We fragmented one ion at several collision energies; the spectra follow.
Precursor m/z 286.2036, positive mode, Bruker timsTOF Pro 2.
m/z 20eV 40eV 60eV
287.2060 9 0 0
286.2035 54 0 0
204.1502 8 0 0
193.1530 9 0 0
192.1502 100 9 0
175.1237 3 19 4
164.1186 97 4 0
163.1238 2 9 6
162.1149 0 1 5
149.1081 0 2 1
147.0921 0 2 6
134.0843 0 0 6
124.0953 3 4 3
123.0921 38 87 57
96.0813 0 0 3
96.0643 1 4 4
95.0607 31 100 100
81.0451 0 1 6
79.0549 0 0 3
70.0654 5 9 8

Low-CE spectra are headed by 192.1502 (C11H18N3+); high-CE spectra are headed by 95.0607 (C5H7N2+).
Q: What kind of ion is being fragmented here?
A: [M+H]+
Q: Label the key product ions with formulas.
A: 192.1502 C11H18N3+, 175.1237 C11H15N2+, 164.1186 C9H14N3+, 123.0921 C7H11N2+, 95.0607 C5H7N2+
Q: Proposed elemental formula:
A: C16H23N5
Q: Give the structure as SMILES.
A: Cc1n[nH]cc1CN1CCCC1c1nc2c([nH]1)CCCC2
